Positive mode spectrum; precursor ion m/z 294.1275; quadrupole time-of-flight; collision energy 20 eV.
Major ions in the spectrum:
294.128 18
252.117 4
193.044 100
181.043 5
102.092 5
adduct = [M+H]+
candidate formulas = C14H19N3O2S (+1.5 ppm), C11H20FN3O3S (-2.4 ppm), C9H14F3N7O (-3.3 ppm); 28 CHNOPSFCl formulas within 10 ppm
formula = C14H19N3O2S
fragments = 252.117 C12H18N3OS+, 193.044 C9H9N2OS+, 181.043 C8H9N2OS+, 102.092 C5H12NO+
groups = amide, thiazole
smiles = CC(=O)N(CCc1nc(-c2cnoc2C)cs1)C(C)C
